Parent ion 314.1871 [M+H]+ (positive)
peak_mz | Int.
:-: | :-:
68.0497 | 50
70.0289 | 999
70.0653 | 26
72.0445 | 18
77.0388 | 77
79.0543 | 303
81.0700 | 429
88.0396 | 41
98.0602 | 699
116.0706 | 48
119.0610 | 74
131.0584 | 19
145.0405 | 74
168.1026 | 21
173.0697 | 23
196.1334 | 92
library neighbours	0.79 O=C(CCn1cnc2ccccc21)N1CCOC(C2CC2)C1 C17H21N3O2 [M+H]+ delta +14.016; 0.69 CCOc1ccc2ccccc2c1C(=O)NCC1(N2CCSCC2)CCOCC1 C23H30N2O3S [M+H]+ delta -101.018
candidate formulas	C18H23N3O2 (+2.5 ppm), C8H21F2N9O2 (+3.8 ppm), C11H28FN5S2 (+9.0 ppm); 25 CHNOPSFCl formulas within 10 ppm
formula	C18H23N3O2
diagnostic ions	77.0388 = phenyl
smiles	O=C(CCn1cnc2ccccc21)N1CCOC2CCCCC21
instrument	Bruker timsTOF Pro 2
collision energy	60 eV
ccs	178.6
